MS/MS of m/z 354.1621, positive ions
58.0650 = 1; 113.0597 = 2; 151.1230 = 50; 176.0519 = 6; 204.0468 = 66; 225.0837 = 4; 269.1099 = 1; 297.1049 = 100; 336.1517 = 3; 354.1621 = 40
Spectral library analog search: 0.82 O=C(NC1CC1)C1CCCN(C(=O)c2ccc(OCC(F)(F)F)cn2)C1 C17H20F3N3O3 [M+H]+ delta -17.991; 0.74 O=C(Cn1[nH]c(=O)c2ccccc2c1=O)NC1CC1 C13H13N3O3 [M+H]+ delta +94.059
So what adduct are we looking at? [M+H]+
Mass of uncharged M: 353.1551
Candidate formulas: C17H21F2N3O3 (-0.8 ppm), C14H25ClF5NO (+1.0 ppm), C12H22ClF2N7O (+1.6 ppm), C12H27N5O3S2 (-2.0 ppm), C15H21ClFN7 (+4.9 ppm); 30 CHNOPSFCl formulas within 5 ppm
What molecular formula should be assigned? C17H21F2N3O3
Please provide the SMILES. O=C(NC1CC1)C1CCCN(C(=O)c2cccc(OCC(F)F)n2)C1
Instrument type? Orbitrap ID-X
Energy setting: 20% (normalized)
